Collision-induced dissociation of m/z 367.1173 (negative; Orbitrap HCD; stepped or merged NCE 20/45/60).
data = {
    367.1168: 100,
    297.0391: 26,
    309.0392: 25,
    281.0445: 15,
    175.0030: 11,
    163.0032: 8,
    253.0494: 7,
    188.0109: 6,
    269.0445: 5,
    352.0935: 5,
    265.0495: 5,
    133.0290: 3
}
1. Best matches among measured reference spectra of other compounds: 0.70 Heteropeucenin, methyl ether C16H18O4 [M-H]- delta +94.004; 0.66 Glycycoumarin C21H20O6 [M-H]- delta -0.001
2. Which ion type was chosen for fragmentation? [M-H]-
3. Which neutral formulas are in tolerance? C10H22F2N2O10 (+0.9 ppm), C10H22ClN8O3P (+1.3 ppm), C15H13FN10O (-3.3 ppm), C21H20O6 (-3.8 ppm); 53 CHNOPSFCl formulas within 5 ppm
4. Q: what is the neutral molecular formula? C21H20O6
5. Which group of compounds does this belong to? Flavonoids / Flavones
6. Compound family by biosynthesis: Shikimates and Phenylpropanoids > Flavonoids > Flavonols
7. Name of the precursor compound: Icaritin
8. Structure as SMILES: COc1ccc(-c2oc3c(CC=C(C)C)c(O)cc(O)c3c(=O)c2O)cc1
9. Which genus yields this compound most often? Epimedium
